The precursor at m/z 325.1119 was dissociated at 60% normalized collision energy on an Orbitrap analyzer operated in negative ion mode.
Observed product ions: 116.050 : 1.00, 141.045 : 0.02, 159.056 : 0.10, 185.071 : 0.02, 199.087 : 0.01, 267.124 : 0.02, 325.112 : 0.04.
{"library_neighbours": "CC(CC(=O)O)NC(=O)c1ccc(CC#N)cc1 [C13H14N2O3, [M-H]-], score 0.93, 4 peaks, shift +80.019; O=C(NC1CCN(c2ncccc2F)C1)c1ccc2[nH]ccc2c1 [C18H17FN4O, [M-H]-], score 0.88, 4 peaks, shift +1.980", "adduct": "[M-H]-", "candidate_formulas": "C14H24F2O2S2 (+1.8 ppm), C17H18N4OS (-2.9 ppm), C17H24ClO2P (-3.3 ppm); 28 CHNOPSFCl formulas within 5 ppm", "formula": "C17H18N4OS", "precursor_ion": "C17H17N4OS-", "fragments": "159.056 C9H7N2O-, 116.050 C8H6N-", "rdbe": "11", "smiles": "O=C(NC1CCN(c2nccs2)CC1)c1ccc2cc[nH]c2c1"}
